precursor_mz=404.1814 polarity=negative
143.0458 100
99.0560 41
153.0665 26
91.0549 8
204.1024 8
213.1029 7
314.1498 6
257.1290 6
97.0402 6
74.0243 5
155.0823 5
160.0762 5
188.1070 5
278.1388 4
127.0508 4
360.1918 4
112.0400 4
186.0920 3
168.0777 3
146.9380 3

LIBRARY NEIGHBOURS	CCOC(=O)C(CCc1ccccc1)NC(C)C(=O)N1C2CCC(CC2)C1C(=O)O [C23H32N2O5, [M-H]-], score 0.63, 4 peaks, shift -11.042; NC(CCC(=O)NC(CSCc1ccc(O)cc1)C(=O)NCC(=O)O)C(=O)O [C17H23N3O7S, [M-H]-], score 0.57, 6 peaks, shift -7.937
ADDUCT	[M-H]-
FORMULA	C20H27N3O6
DIAGNOSTIC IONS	74.0243 = glycinate
RDBE	9
CLASS	Amino acids, peptides, and analogues
SMILES	CCOC(=O)C(CCc1ccccc1)NC(C)C(=O)N1C(=O)N(C)CC1C(=O)O
NAME	imidapril
INSTRUMENT	Orbitrap ID-X
COLLISION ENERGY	30% (normalized)
